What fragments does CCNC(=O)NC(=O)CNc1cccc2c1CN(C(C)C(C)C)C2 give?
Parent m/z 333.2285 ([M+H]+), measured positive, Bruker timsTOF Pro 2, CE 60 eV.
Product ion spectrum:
strong (>30%): 118.0655 [C8H8N+] 119.0736 [C8H9N+] 120.0809 [C8H10N+] 130.0655 [C9H8N+] 132.0687 [C8H8N2+] 147.0924 [C9H11N2+]
medium (5-30%): 89.0391 [C7H5+] 91.0551 [C7H7+] 103.0545 [C8H7+] 117.0580 [C8H7N+] 132.0813 [C9H10N+] 133.0768 [C8H9N2+] 146.0839 [C9H10N2+] 163.0869 [C9H11N2O+]
CCS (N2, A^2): 176.2
